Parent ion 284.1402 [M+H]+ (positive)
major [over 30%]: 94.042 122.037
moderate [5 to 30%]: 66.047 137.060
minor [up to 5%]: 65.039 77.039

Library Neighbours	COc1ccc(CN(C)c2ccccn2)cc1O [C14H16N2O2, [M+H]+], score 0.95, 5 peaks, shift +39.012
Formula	C16H17N3O2
Fragments	137.060 C8H9O2+; 77.039 C6H5+; 66.047 C5H6+
Smiles	COc1ccc(CN(C)c2nc(C)ccc2C#N)cc1O
Instrument	Bruker timsTOF Pro 2
Collision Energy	60 eV
Ccs	165.9
